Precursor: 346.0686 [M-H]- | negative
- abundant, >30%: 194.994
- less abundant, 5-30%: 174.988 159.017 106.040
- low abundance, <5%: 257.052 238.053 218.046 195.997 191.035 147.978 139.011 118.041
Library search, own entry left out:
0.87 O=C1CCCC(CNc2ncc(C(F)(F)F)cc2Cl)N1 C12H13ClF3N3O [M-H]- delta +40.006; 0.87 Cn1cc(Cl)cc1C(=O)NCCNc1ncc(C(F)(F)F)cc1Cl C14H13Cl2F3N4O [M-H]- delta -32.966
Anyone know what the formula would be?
C13H13ClF3N5O
Structure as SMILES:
COC1CC(c2ncn[nH]2)N(c2ncc(C(F)(F)F)cc2Cl)C1
Instrument:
Bruker timsTOF Pro 2
CE:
40 eV
Collision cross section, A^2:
195.7
